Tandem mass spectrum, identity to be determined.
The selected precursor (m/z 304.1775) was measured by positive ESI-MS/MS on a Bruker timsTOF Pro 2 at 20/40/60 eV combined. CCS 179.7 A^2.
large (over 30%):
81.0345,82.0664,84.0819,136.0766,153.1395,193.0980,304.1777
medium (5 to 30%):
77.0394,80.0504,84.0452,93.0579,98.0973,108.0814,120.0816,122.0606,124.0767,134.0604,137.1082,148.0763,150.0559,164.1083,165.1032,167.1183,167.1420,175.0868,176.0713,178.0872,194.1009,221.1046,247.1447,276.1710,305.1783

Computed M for [M+H]+: 304.1775 - 1.0073 = 303.1702
10 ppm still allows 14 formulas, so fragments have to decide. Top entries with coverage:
C12H22FN5O3 -1.5 ppm, 68%
C15H21N5O2 +2.3 ppm, 97%
C13H26N3O3P -3.1 ppm, 70%
C10H22ClN9 +5.1 ppm, 82%
Under C15H21N5O2, m/z 81.0345 reads as C5H5O+; under C10H22ClN9 it has no valid formula.
With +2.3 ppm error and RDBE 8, C15H21N5O2 fits the fragments better than the alternatives.
Fragment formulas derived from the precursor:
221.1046 C10H13N4O2+, loss of C5H9N
122.0606 C7H8NO+, loss of C8H14N4O
93.0579 C6H7N+, loss of C9H15N4O2
84.0819 C5H10N+, loss of C10H12N4O2; tetrahydropyridinium (piperidine type)
82.0664 C5H8N+, loss of C10H14N4O2
81.0345 C5H5O+, loss of C10H17N5O
80.0504 C5H6N+, loss of C10H16N4O2
Confirmed: Cc1c(C(=O)N(C)Cc2ccco2)nnn1C1CCNCC1 (C15H21N5O2).
